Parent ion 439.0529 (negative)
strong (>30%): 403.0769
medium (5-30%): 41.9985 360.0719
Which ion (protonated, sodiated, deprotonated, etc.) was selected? [M+Cl]-. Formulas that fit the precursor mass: C12H21ClN2O11 (+0.3 ppm), C15H22ClN4O3PS (-0.9 ppm), C14H26ClO7PS (+2.4 ppm), C14H20N4O6S2 (+2.7 ppm); 117 CHNOPSFCl formulas within 5 ppm. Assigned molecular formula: C14H20N4O6S2. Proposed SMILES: COC(=O)c1csc(S(=O)(=O)N2CCN(C(C)C(=O)NC(N)=O)CC2)c1. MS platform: Orbitrap ID-X. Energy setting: 20% (normalized).
